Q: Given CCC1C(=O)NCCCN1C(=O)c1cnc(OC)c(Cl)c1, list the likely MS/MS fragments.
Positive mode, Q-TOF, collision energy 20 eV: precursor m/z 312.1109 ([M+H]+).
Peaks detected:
strong (>30%): 284.1165 227.0589 170.0011
medium (5-30%): 312.1116 125.1075
weak (<5%): 98.0967 72.0810
Ion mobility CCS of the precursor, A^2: 171.5
